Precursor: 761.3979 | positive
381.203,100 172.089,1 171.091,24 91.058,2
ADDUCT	[2M+H]+
FORMULA	C20H24N6O2
RDBE	12
SMILES	Cc1noc(C2CCCN(C(=O)NCc3cnn(Cc4ccccc4)c3)C2)n1
NAME	N-[(1-benzyl-1H-pyrazol-4-yl)methyl]-3-(3-methyl-1,2,4-oxadiazol-5-yl)piperidine-1-carboxamide
INSTRUMENT	Bruker timsTOF Pro 2
COLLISION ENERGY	20 eV
CCS	266.1
